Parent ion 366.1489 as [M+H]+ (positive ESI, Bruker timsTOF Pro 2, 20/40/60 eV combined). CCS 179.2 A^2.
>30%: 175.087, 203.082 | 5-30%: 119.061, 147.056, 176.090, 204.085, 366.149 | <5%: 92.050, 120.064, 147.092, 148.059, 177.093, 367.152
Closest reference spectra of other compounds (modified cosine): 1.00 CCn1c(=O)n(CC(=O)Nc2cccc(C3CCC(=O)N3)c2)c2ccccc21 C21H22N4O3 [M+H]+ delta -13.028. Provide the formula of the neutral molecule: C17H23N3O4S. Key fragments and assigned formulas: 203.082 C11H11N2O2+, 175.087 C10H11N2O+, 147.056 C8H7N2O+, 119.061 C7H7N2+. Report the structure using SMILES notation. CCn1c(=O)n(CC(=O)N2CCCC(S(C)(=O)=O)C2)c2ccccc21.
